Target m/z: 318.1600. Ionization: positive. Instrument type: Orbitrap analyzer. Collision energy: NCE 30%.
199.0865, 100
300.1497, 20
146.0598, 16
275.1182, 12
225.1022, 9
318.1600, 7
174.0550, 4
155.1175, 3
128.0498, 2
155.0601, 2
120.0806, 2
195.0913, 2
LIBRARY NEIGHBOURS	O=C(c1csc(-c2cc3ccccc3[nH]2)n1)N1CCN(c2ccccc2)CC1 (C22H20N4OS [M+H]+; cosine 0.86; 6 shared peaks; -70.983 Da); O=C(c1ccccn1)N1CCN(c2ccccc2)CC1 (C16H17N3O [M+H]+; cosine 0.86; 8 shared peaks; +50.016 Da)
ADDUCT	[M+H]+
FORMULA	C20H19N3O
FRAGMENTS	300.1497 C20H18N3+; 275.1182 C18H15N2O+; 225.1022 C14H13N2O+; 199.0865 C12H11N2O+; 146.0598 C9H8NO+
SMILES	O=C(c1ccc2ccccc2n1)N1CCN(c2ccccc2)CC1
